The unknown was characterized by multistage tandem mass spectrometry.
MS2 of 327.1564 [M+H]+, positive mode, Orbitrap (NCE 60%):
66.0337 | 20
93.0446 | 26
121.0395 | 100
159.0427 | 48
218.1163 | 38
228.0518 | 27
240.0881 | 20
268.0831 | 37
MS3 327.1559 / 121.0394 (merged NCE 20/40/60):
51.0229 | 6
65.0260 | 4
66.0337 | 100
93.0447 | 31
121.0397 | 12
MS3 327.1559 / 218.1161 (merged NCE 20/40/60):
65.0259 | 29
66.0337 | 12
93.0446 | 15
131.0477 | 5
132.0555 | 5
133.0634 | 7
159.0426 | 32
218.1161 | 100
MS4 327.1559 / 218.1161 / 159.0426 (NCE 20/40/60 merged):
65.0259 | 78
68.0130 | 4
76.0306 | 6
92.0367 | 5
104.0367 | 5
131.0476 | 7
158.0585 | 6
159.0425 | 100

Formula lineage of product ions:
C16H19N6O2+, minus C5H5N2O gives C11H14N4O+, minus C3H9N gives C8H5N3O+
formula	C16H18N6O2
smiles	CC(C)NC(=O)Cc1nnc2cc(-c3nc(C4CC4)no3)ccn12
name	2-[7-(3-CYCLOPROPYL-1,2,4-OXADIAZOL-5-YL)-[1,2,4]TRIAZOLO[4,3-A]PYRIDIN-3-YL]-N-(PROPAN-2-YL)ACETAMIDE
